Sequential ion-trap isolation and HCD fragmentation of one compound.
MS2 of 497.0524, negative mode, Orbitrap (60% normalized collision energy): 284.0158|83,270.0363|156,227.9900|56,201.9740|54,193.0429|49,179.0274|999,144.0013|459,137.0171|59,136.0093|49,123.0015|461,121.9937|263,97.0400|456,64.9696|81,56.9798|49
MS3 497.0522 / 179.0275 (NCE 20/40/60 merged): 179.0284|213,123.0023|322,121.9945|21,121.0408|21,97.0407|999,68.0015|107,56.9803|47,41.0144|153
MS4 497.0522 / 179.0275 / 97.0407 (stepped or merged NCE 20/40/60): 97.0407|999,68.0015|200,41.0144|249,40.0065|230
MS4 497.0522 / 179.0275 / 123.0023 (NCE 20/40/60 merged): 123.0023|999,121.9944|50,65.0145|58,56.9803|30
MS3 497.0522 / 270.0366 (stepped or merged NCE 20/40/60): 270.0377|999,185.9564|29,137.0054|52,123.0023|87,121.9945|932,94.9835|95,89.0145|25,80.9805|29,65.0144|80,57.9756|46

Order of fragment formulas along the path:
C20H19ClFN4O4S2-, minus C10H11FN4O3S2 gives C10H8ClO-
{"adduct": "[M-H]-", "formula": "C20H20ClFN4O4S2", "smiles": "CCc1nc(-c2csc(S(=O)(=O)N3CCCC(C(=O)Nc4ccc(F)c(Cl)c4)C3)c2)no1"}
